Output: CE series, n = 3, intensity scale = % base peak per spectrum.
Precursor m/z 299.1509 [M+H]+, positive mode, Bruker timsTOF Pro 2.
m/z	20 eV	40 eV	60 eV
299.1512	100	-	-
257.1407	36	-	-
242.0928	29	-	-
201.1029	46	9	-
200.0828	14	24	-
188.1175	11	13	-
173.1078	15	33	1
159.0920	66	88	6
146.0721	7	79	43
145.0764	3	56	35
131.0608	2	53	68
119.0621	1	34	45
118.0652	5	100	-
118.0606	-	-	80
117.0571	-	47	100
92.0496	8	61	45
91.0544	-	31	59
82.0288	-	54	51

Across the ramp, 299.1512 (C16H19N4O2+) is the base peak at the low end and 117.0571 (C8H7N+) at the high end.
1. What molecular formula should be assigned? C16H18N4O2
2. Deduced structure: O=C1CC(NCc2ccon2)C(c2cccnc2)N1C1CC1
